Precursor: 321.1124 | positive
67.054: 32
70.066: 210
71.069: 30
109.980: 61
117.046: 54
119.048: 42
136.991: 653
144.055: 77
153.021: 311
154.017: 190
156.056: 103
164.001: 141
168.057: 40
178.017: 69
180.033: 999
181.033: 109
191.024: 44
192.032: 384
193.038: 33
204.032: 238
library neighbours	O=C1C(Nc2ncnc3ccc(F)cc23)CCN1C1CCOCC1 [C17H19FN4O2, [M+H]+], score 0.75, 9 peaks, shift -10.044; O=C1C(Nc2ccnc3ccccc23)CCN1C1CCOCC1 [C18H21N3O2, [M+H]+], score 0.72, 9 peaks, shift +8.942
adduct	[M+H]+
candidate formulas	C10H14F2N6O4 (+2.1 ppm), C8H19F2N4O5P (-3.1 ppm), C15H17ClN4O2 (+3.5 ppm), C8H11F3N10O (-5.7 ppm); 69 CHNOPSFCl formulas within 10 ppm
formula	C15H17ClN4O2
fragments	204.032 C10H7ClN3+, 192.032 C9H7ClN3+, 180.033 C8H7ClN3+, 164.001 C7H3ClN3+, 154.017 C6H5ClN3+, 153.021 C7H6ClN2+, 136.991 C6H2ClN2+, 70.066 C4H8N+
rdbe	9
smiles	N#Cc1cnc(NC2CCN(C3CCOCC3)C2=O)c(Cl)c1
instrument	Bruker timsTOF Pro 2
collision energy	60 eV
